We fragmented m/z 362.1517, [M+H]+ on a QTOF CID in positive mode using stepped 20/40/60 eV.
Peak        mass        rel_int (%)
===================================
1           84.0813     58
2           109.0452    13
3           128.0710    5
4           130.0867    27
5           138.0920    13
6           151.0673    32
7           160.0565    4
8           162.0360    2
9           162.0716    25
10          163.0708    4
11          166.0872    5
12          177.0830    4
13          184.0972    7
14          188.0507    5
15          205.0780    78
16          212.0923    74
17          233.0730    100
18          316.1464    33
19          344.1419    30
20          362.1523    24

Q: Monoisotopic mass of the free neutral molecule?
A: 361.1438
Q: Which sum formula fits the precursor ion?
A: C18H21FN3O4+
Q: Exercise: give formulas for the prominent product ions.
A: 233.0730 C12H10FN2O2+, 205.0780 C11H10FN2O+, 84.0813 C5H10N+
Q: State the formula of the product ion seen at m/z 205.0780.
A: C11H10FN2O+
Q: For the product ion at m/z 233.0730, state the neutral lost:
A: C6H11NO2
Q: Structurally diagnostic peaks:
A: 109.0452 = fluorobenzyl, 84.0813 = tetrahydropyridinium (piperidine type)
Q: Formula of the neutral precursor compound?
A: C18H20FN3O4
Q: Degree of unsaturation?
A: 10
Q: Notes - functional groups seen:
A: carboxylic acid; amide; benzene ring; piperidine; aryl fluoride
Q: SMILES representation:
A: O=C(CCc1nc(-c2ccc(C)c(F)c2)no1)N1CCCCC1C(=O)O
